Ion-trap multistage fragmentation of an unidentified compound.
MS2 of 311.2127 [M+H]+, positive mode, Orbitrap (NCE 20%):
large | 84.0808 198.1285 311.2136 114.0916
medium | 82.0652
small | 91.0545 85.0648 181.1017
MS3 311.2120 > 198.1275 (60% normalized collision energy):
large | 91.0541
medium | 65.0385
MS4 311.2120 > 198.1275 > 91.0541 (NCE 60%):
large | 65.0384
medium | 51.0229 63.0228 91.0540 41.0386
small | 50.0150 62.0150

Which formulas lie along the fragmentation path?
C20H27N2O+ -(C6H11NO)-> C14H16N+ -(C7H9N)-> C7H7+
Which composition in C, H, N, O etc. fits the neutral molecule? C20H26N2O. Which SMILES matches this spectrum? COC1CNCCC1N(Cc1ccccc1)Cc1ccccc1.
